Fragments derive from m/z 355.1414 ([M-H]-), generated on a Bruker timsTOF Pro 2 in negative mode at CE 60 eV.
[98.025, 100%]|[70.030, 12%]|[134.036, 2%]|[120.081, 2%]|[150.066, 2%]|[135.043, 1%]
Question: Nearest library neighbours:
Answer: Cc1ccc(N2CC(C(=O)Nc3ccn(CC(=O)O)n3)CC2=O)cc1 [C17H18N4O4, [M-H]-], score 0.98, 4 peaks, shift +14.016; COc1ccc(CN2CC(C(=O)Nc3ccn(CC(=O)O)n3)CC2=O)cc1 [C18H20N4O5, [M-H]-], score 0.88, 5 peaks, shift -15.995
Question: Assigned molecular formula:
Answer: C18H20N4O4
Question: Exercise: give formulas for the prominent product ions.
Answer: 98.025 C4H4NO2-, 70.030 C3H4NO-
Question: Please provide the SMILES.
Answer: CCc1ccc(N2CC(C(=O)Nc3ccn(CC(=O)O)n3)CC2=O)cc1
Question: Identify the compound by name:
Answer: 2-{3-[1-(4-ethylphenyl)-5-oxopyrrolidine-3-amido]-1H-pyrazol-1-yl}acetic acid
